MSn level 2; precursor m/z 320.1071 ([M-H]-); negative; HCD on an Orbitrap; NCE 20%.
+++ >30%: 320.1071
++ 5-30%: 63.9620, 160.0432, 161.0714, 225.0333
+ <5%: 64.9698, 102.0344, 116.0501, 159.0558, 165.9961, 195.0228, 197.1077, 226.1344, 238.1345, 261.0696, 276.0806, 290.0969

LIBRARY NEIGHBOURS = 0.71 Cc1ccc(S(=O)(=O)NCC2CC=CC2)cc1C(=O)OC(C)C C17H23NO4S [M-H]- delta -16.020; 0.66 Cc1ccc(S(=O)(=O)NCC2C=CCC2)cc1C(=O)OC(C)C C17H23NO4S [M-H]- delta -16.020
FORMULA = C15H19N3O3S
FRAGMENTS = 225.0333 C9H9N2O3S-, 161.0714 C9H9N2O-, 160.0432 C6H10NO2S-, 63.9620 O2S-
SMILES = N#Cc1ccc(S(=O)(=O)N2CCCC3CC32)c(NCCO)c1
